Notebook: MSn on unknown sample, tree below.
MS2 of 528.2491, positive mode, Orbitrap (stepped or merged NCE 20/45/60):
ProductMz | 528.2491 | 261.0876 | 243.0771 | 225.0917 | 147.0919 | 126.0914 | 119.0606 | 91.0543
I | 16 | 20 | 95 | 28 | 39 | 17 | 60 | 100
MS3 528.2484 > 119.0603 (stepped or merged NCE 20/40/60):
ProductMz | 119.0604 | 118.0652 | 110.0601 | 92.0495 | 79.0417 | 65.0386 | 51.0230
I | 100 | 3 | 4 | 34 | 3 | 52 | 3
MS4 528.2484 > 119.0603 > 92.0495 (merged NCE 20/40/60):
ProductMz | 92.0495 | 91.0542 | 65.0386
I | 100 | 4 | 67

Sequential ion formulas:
C31H34N3O5+ -(C24H27NO5)-> C7H7N2+ -(CHN)-> C6H6N+
ADDUCT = [M+H]+
FORMULA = C31H33N3O5
SMILES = Cc1cc(C(O)=C2C(=O)C(=O)N(CCCN3CCOCC3)C2c2ccncc2)ccc1OCc1ccccc1
